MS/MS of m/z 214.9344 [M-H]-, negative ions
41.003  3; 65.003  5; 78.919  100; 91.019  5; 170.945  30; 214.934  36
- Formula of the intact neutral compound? C7H5BrO3
- Chemotaxonomic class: Benzoic acids and derivatives
- Give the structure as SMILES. c1(Br)ccc(C(=O)O)cc1O
- What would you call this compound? 4-Bromo-3-hydroxybenzoic acid
- Instrument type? Orbitrap ID-X, MSn scans merged into one pseudo-MS2
- Energy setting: NCE 20/30/40/60 merged
